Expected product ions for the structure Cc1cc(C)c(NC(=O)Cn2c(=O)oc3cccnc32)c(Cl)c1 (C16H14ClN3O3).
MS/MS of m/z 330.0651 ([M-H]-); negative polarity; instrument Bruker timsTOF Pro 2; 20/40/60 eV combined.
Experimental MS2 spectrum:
94.0303:44 119.0248:201[C6H3N2O-] 121.0404:560[C6H5N2O-] 135.0199:410[C6H3N2O2-] 149.0356:999[C7H5N2O2-] 287.0593:122 330.0654:155[C16H13ClN3O3-]
CCS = 176.6
